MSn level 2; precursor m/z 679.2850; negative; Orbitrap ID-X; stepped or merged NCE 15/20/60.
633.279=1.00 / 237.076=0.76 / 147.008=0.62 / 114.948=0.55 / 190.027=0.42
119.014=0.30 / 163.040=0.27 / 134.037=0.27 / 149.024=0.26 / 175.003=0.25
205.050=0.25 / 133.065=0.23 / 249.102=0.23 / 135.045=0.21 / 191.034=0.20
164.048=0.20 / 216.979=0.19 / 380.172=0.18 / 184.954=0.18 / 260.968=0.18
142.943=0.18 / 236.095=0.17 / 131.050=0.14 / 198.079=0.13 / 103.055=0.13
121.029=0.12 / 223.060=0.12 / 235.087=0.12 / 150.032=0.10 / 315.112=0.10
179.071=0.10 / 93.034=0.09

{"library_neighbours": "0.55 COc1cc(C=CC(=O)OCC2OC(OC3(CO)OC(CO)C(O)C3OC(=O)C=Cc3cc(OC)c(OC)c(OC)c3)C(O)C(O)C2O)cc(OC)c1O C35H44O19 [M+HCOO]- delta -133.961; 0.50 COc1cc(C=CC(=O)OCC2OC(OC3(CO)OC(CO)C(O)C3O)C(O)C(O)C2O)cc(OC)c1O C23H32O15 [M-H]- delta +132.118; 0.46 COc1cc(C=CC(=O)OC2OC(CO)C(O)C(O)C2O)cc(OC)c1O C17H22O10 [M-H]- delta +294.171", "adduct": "[M+HCOO]-", "neutral_mass": "634.2890", "formula": "C35H42N2O9", "fragments": "633.279 C35H41N2O9-; 237.076 C12H13O5-; 163.040 C9H7O3-; 149.024 C8H5O3-; 134.037 C8H6O2-", "neutral_losses": "CH2O2 (formic acid from the adduct) to 633.279", "class": "Alkaloids and derivatives > Yohimbine alkaloids", "np_class": "Alkaloids > Tryptophan alkaloids > Yohimbine-like alkaloids", "name": "rescinnamine", "smiles": "COC(=O)C1C2CC3c4[nH]c5cc(OC)ccc5c4CCN3CC2CC(OC(=O)C=Cc2cc(OC)c(OC)c(OC)c2)C1OC", "main_family": "Apocynaceae"}
